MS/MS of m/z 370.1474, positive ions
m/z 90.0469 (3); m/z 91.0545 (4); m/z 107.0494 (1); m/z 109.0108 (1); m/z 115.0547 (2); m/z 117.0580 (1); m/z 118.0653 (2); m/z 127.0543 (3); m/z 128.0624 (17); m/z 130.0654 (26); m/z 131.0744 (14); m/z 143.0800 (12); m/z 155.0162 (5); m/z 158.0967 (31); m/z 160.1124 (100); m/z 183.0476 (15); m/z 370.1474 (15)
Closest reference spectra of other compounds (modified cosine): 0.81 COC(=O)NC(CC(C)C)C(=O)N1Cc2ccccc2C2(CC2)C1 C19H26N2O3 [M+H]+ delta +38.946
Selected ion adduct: [M+H]+
Which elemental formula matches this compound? C21H23NO3S
Putative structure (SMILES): C1c2ccccc2C2(CC2)CN1C(=O)Cc1cccc(S(=O)(=O)CC)c1
MS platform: Bruker timsTOF Pro 2
Which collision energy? 20/40/60 eV combined
CCS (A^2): 192.9
